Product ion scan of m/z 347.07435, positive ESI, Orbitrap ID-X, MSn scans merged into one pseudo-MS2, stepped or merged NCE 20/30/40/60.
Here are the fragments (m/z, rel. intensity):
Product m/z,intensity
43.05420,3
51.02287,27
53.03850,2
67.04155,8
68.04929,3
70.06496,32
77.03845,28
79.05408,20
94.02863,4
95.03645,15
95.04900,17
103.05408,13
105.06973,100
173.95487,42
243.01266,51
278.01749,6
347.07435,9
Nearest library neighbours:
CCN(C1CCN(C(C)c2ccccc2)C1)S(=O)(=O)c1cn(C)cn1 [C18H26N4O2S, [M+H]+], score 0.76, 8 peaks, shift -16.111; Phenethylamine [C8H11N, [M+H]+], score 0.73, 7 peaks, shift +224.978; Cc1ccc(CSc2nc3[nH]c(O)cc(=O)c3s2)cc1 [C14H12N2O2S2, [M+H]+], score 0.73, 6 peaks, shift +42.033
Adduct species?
[M+H]+
Formula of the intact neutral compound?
C17H19BrN2O
Major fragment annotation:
243.01266 C9H12BrN2O+, 173.95487 C5H5BrNO+, 105.06973 C8H9+, 95.04900 C6H7O+, 79.05408 C6H7+, 77.03845 C6H5+, 70.06496 C4H8N+, 51.02287 C4H3+
Which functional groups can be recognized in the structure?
tertiary amine, benzene ring, pyridine, pyrrolidine, aryl bromide
Inferred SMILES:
c1(OC2CCN(C(C)c3ccccc3)C2)ccncc1Br
